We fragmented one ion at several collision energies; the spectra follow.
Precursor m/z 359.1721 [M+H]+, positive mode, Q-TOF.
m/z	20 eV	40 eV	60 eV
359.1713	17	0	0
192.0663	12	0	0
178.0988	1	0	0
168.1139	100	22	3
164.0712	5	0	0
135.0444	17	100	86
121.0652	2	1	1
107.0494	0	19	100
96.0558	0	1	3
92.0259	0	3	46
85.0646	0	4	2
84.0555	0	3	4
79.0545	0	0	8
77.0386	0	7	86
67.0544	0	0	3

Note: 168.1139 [C8H14N3O+] is the top peak at low CE, replaced by 107.0494 [C7H7O+] once the energy is high.
Identify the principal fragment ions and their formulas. 192.0663 C10H10NO3+, 168.1139 C8H14N3O+, 135.0444 C8H7O2+, 107.0494 C7H7O+, 92.0259 C4H2N3+, 77.0386 C6H5+
Molecular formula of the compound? C18H22N4O4
Top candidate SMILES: C1CCC(Cn2cc(NC(=O)CNC(=O)c3cccc(OC)c3)cn2)O1
